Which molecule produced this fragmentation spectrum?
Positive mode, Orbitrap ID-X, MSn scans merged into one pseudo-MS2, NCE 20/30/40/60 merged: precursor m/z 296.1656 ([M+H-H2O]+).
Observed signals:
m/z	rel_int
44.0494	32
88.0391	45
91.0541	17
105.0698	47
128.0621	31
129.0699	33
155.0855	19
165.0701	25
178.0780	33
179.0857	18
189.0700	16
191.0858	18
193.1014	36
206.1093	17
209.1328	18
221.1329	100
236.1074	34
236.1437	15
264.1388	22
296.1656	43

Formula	C19H23NO3
Groups	alcohol; methoxy; carbamate; benzene ring; pyrrolidine; alkyne
Name	Mavoglurant
Smiles	OC1(C#Cc2cccc(C)c2)CCCC2C1CCN2C(=O)OC
